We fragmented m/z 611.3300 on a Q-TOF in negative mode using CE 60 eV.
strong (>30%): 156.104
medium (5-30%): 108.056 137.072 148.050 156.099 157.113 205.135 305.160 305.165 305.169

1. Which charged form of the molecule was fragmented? [2M-H]-
2. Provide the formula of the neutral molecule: C15H22N4O3
3. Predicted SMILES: O=C(O)CCC1CCCN(C(=O)Cn2cc(C3CC3)nn2)C1
